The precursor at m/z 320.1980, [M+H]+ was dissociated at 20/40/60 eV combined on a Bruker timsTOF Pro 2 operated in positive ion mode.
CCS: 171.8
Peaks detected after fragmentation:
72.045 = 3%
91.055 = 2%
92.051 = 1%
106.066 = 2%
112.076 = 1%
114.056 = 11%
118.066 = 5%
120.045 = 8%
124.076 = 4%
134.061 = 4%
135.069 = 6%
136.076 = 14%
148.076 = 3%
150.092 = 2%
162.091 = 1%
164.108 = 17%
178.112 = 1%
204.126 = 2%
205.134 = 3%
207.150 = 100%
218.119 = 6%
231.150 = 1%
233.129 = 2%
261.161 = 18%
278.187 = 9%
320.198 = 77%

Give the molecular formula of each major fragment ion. 278.187 C15H24N3O2+, 261.161 C15H21N2O2+, 218.119 C13H16NO2+, 207.150 C12H19N2O+, 164.108 C10H14NO+, 136.076 C8H10NO+, 120.045 C7H6NO+, 114.056 C5H8NO2+
Which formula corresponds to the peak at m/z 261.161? C15H21N2O2+
Characteristic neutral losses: C2H2O (ketene) to 278.187
What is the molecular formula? C17H25N3O3
Identify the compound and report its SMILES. CCOc1ccccc1N1CCN(C(=O)CCNC(C)=O)CC1
